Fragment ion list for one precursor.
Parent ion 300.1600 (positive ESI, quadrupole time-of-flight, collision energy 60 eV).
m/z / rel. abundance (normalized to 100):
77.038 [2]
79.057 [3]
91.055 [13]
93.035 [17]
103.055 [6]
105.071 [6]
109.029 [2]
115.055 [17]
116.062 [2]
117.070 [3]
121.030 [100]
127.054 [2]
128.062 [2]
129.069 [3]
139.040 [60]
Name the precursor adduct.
[M+H]+
Determine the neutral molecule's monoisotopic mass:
299.1521
Report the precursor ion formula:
C18H22NO3+
List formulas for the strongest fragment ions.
139.040 C7H7O3+, 121.030 C7H5O2+, 105.071 C8H9+, 103.055 C8H7+, 93.035 C6H5O+, 91.055 C7H7+
What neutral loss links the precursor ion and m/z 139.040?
C11H15N
Chemical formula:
C18H21NO3
Which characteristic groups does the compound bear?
amide; alcohol; benzene ring; furan
Identify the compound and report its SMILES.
Cc1oc(C(=O)NC2(c3ccccc3)CC2(C)C)cc1CO
